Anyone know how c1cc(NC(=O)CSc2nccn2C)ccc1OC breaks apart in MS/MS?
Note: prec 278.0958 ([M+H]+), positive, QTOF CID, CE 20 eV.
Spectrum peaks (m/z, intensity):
(155.028 100) (C6H7N2OS+)
(278.096 22) (C13H16N3O2S+)
(260.085 8) (C13H14N3OS+)
(127.033 8) (C5H7N2S+)
Ion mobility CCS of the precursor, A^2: 162.6
